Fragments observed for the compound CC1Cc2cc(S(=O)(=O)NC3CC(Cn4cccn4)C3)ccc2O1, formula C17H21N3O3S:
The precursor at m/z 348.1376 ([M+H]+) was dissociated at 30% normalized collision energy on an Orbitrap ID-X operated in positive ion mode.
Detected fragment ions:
197.0265;100, 135.0915;58, 67.0541;17, 161.0708;17, 214.0644;17, 149.0595;15, 69.0446;10, 348.1370;6
